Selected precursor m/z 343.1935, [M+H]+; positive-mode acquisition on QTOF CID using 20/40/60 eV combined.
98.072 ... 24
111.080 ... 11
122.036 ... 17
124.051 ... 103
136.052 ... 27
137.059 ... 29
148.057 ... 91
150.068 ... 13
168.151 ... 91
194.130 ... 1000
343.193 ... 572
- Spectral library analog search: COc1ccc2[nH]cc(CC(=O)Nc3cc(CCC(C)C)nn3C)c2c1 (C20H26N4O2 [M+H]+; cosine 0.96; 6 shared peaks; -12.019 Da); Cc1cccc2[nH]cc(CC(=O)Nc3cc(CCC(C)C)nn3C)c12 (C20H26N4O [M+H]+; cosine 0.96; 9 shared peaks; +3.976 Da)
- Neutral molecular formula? C19H23FN4O
- Parent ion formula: C19H24FN4O+
- Identify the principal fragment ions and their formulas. 194.130 C10H16N3O+, 168.151 C9H18N3+, 148.057 C9H7FN+, 124.051 C5H6N3O+
- Which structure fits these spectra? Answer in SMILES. C(=O)(Cc1c[nH]c2cc(F)ccc12)Nc1cc(CCC(C)C)nn1C
